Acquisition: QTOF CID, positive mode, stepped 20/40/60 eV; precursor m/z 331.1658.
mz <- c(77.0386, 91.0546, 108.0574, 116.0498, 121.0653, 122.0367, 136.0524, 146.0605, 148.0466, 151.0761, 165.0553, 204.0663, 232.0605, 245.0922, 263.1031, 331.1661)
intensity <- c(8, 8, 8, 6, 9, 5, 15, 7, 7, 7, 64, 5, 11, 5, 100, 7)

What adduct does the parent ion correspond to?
[M+H]+
Which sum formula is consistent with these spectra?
C18H22N2O4
Substructure-indicative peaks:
77.0386 = phenyl
Connectivity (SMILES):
COc1ccc(OC)c(-c2cc(C(=O)N(C)C3CCCC3)no2)c1
Common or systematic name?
N-cyclopentyl-5-(2,5-dimethoxyphenyl)-N-methyl-1,2-oxazole-3-carboxamide
